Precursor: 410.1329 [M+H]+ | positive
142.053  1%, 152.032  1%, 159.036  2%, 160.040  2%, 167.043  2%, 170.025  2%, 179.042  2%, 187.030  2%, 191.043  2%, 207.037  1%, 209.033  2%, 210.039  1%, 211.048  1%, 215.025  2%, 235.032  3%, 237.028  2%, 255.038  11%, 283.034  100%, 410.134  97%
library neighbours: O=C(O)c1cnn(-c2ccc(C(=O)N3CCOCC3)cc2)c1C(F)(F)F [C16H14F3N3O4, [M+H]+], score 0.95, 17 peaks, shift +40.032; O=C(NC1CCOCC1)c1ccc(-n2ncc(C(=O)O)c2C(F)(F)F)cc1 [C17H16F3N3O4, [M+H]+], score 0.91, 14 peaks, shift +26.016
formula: C19H18F3N3O4
precursor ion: C19H19F3N3O4+
fragments: 283.034 C12H6F3N2O3+, 255.038 C11H6F3N2O2+
smiles: O=C(O)c1cnn(-c2ccc(C(=O)N3CCC4(CCOC4)C3)cc2)c1C(F)(F)F
instrument: Bruker timsTOF Pro 2
collision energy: 20/40/60 eV combined
ccs: 198.9
